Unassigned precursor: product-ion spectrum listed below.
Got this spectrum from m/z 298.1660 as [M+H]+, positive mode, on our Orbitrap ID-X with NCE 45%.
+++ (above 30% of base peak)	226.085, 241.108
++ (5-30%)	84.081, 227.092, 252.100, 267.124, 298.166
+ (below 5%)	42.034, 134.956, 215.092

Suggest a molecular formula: C16H19N5O
Annotated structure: c12cc(N3CCN(C)CC3)nnc1Oc1ccccc1N2C
Exam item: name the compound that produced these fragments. Pipofezine
